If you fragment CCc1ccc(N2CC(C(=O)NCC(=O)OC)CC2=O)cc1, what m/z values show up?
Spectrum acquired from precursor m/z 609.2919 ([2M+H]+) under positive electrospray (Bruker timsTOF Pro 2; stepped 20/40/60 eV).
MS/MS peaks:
Minor (up to 5%):
146.060 [C9H8NO+], 160.076 [C10H10NO+], 172.060 [C7H10NO4+]
Moderate (5 to 30%):
188.106 [C12H14NO+]
Major (over 30%):
134.096 [C9H12N+], 305.150 [C16H21N2O4+]
Ion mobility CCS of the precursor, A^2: 241.5
